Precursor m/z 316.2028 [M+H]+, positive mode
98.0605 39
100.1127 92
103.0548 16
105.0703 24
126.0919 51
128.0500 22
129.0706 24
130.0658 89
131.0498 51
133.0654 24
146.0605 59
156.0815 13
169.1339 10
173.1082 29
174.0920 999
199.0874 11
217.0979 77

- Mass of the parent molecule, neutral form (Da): 315.1947
- Possible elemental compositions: C15H26FN3O3 (-0.9 ppm), C18H25N3O2 (+2.7 ppm), C13H25F4N3O (+6.8 ppm), C11H22FN9O (+7.6 ppm), C13H23F2N7 (-8.8 ppm); 18 CHNOPSFCl formulas within 10 ppm
- What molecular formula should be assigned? C18H25N3O2
- What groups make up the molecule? lactam; urea; benzene ring
- SMILES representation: C=C(C)CN(CC)C(=O)NCCN1CCc2ccccc2C1=O
- Which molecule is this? 3-ethyl-3-(2-methylprop-2-en-1-yl)-1-[2-(1-oxo-1,2,3,4-tetrahydroisoquinolin-2-yl)ethyl]urea
- Instrument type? Bruker timsTOF Pro 2
- CE: 40 eV
- CCS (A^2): 178.8
